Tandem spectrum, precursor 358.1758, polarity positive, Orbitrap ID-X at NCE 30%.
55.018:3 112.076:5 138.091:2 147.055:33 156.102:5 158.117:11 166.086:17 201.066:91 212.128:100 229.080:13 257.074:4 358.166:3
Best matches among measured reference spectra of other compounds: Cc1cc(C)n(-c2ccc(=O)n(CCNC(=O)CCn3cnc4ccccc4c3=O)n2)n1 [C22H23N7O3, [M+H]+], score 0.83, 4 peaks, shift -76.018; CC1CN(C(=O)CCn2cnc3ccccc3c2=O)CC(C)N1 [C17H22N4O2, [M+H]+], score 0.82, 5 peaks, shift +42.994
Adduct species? [M+H]+
Which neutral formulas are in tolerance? C17H25F2N3OS (-0.3 ppm), C19H23N3O4 (-0.9 ppm), C15H27F3NO3P (+1.3 ppm), C12H29ClN5O3P (-3.2 ppm); 27 CHNOPSFCl formulas within 5 ppm
Give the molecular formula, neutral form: C19H23N3O4
Assigned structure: CCOC(=O)C1CCCN(C(=O)CCn2cnc3ccccc3c2=O)C1
